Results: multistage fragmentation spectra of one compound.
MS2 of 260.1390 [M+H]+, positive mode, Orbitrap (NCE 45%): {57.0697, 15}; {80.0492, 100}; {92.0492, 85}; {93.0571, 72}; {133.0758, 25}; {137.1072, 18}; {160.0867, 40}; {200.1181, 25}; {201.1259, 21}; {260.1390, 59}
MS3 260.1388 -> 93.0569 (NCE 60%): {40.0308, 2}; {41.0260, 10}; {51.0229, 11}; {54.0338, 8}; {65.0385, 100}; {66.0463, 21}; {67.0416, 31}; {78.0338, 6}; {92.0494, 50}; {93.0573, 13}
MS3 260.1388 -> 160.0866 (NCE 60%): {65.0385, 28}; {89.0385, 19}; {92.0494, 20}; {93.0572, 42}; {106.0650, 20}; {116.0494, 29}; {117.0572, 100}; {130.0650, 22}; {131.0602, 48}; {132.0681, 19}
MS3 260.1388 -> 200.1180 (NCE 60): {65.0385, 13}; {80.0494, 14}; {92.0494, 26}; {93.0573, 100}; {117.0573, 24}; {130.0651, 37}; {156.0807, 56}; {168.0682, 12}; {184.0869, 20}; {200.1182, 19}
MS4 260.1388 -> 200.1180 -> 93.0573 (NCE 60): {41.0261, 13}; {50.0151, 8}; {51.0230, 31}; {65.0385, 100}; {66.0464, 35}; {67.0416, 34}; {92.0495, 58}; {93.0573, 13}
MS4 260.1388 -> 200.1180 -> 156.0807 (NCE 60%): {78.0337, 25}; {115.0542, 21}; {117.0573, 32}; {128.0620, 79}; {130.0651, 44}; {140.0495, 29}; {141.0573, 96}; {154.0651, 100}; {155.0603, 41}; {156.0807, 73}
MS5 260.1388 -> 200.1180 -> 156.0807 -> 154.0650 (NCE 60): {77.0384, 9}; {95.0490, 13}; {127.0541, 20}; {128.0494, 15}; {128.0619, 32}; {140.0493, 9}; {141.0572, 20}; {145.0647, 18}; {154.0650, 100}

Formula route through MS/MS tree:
C14H18N3O2+ -(C8H11N2O2)-> C6H7N+
C14H18N3O2+ -(C5H8O2)-> C9H10N3+
C14H18N3O2+ -(C2H4O2)-> C12H14N3+ -(C6H7N2)-> C6H7N+
C14H18N3O2+ -(C2H4O2)-> C12H14N3+ -(CH4N2)-> C11H10N+ -(H2)-> C11H8N+
Assigned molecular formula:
C14H17N3O2
Translate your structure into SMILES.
CC(C)(C)c1cc(C(=O)O)nn1Cc1cccnc1
